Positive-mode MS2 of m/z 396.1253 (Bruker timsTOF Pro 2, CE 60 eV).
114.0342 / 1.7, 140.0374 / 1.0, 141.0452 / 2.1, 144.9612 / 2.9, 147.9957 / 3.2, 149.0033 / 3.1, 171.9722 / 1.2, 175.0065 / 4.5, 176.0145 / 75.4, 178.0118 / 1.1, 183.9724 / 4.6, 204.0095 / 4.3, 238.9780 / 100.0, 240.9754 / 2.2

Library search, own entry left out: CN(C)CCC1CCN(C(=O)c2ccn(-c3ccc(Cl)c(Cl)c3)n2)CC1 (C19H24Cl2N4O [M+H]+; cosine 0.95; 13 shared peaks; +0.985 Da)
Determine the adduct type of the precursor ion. [M+H]+
Which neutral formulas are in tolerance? C11H21ClF3N5O5 (-0.8 ppm), C14H25N3O6S2 (-1.1 ppm), C14H20ClF2N5O4 (+2.1 ppm), C19H23Cl2N3O2 (+3.3 ppm), C11H20F3N3O9 (+7.2 ppm); 150 CHNOPSFCl formulas within 10 ppm
Assigned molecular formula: C19H23Cl2N3O2
Formula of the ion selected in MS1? C19H24Cl2N3O2+
Annotation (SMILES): C1CC(OCC(C)C)CCN1C(=O)c1ccn(-c2ccc(Cl)c(Cl)c2)n1
